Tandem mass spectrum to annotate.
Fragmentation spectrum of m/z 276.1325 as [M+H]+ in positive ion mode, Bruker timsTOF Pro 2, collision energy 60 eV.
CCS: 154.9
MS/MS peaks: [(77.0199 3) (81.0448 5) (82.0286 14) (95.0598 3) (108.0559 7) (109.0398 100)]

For [M+H]+ the neutral molecule weighs 276.1325 - 1.0073 = 275.1252.
Taking C12H16F3N3O from the 16 candidates at 10 ppm (+2.5 ppm error, RDBE 5).
Interpretation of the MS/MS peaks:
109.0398 C5H5N2O+, loss of C7H12F3N
108.0559 C5H6N3+, loss of C7H11F3O
81.0448 C4H5N2+, loss of C8H12F3NO
Fragmentation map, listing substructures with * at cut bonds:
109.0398 *C(=O)c1cnn(C)c1
81.0448 *c1cnn(C)c1
Answer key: N-cyclobutyl-1-methyl-N-(3,3,3-trifluoropropyl)-1H-pyrazole-4-carboxamide (C12H16F3N3O); SMILES Cn1cc(C(=O)N(CCC(F)(F)F)C2CCC2)cn1
